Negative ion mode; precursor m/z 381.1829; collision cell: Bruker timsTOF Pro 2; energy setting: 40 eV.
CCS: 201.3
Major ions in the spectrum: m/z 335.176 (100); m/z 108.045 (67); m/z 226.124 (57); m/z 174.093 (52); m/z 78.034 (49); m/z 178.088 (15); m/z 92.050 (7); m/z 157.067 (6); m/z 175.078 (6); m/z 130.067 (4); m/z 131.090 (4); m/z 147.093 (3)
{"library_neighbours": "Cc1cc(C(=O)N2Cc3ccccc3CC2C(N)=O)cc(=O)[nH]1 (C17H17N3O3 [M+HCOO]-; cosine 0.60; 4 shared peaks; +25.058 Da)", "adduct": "[M+HCOO]-", "formula": "C21H24N2O2", "fragments": "335.176 C21H23N2O2-; 226.124 C15H16NO-; 108.045 C6H6NO-", "smiles": "O1CCCC(NC(=O)C2(Cc3ccccc3)CC2)C1c1ccncc1"}
